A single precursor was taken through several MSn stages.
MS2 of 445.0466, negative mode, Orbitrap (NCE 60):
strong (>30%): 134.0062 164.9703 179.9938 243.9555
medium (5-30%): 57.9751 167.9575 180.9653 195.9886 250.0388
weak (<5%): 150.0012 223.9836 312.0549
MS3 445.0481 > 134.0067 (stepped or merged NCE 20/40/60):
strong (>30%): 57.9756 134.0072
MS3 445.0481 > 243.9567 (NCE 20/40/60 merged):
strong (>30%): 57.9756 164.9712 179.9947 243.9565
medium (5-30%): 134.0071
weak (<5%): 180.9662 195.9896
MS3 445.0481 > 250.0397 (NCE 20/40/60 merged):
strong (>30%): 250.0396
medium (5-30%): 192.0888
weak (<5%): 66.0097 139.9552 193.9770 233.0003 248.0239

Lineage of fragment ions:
C19H17N4O3S3- -(C12H13N3O3S2)-> C7H4NS-
C19H17N4O3S3- -(C11H11N3O)-> C8H6NO2S3-
Question: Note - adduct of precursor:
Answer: [M-H]-
Question: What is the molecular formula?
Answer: C19H18N4O3S3
Question: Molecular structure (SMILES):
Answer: CSc1nc2ccc(S(=O)(=O)Nc3c(C)n(C)n(-c4ccccc4)c3=O)cc2s1
